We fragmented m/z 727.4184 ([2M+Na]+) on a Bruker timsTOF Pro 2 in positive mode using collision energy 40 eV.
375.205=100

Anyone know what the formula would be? C22H28N2O2.
